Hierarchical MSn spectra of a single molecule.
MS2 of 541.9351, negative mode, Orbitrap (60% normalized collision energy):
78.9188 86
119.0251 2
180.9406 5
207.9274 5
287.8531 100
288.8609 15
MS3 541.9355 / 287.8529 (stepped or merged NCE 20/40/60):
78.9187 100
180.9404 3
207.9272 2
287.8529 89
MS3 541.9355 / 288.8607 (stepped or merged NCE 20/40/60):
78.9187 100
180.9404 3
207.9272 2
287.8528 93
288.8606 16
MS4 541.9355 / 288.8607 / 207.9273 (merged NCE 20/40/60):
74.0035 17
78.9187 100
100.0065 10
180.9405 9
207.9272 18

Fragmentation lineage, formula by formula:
C22H14Br2N3O4-, minus C15H11NO3 gives C7H3Br2N2O-, minus BrH2 gives C7HBrN2O-
{"adduct": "[M-H]-", "formula": "C22H15Br2N3O4", "smiles": "Brc1cc(-c2noc(C(=O)NCc3ccc(Oc4ccccc4)cc3)n2)cc(Br)c1O"}
